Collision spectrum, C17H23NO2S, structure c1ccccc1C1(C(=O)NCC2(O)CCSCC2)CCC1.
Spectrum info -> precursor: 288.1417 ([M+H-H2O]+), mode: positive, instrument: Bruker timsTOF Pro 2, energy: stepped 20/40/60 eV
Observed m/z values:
high, > 30 %: 131.086 288.142 103.054 91.054. mid, 5–30 %: 113.042 77.039.
